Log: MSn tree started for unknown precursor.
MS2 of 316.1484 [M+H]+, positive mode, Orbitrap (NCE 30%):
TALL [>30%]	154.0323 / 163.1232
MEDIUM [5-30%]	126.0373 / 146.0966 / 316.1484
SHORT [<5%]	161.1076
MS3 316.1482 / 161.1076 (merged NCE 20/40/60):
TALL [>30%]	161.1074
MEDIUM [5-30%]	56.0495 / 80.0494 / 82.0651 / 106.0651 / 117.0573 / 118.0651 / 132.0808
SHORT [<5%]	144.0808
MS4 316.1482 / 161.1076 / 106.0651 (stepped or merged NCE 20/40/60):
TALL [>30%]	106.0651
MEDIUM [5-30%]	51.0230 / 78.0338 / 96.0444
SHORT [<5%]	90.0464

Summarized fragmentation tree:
C17H22N3OS+, minus C7H9NOS gives C10H13N2+, minus C3H5N gives C7H8N+
Question: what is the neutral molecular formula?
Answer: C17H21N3OS
Question: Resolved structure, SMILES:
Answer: c1(CC)nc(CC(=O)N2CCC(c3ccccn3)CC2)cs1
